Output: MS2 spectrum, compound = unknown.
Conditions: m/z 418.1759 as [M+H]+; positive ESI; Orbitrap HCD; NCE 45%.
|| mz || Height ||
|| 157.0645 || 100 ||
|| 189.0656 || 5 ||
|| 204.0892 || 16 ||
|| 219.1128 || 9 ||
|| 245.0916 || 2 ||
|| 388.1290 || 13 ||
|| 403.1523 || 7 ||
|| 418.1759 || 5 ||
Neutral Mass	417.1689
Precursor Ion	C24H24N3O4+
Fragments	403.1523 C23H21N3O4+, 388.1290 C22H18N3O4+, 219.1128 C12H15N2O2+, 204.0892 C11H12N2O2+, 157.0645 C11H9O+
Neutral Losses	CH3 (a methyl radical) to 403.1523
Formula	C24H23N3O4
Rdbe	15
Groups	amide, methoxy, benzene ring, furan, pyrazole
Smiles	c1cc(CNC(=O)c2cc(-c3cc(OC)ccc3OC)nn2C)ccc1-c1ccoc1
